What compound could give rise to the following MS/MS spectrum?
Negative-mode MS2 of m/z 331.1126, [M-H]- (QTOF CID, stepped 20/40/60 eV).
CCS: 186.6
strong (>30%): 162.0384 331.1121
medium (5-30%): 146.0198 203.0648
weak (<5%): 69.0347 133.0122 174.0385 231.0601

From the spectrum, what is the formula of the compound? C17H20N2O3S
Q: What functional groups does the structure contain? amide, alcohol, benzene ring, thiazole
Assigned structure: Cc1nc(-c2cccc(CNC(=O)C3(O)CCOCC3)c2)cs1
